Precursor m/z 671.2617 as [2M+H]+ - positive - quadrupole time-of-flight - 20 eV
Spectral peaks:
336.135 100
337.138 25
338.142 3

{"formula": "C19H17N3O3"}
